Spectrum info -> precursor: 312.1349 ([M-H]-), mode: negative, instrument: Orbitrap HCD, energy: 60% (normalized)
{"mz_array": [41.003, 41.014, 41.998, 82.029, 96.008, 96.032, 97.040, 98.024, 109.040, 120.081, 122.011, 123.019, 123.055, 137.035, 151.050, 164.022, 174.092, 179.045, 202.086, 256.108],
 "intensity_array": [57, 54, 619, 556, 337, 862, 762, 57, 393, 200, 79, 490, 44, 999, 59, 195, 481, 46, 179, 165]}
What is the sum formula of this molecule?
C17H19N3O3
Best-matching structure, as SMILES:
c1(CC)ccc(N2CC(C(=O)Nc3cc(C)on3)CC2=O)cc1
